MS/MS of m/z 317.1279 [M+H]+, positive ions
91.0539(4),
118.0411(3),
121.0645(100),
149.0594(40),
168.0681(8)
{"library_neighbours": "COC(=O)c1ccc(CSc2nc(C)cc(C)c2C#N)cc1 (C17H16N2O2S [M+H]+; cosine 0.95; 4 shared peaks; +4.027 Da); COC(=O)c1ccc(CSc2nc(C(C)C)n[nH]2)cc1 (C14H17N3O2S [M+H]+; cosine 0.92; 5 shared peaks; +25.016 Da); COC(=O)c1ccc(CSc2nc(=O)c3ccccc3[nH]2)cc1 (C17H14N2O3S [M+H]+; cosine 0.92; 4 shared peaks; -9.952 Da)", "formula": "C20H16N2O2", "smiles": "O(C(C)=O)c1ccc(Cn2cnc3cc4ccccc4cc32)cc1", "instrument": "Orbitrap ID-X", "collision_energy": "NCE 60"}
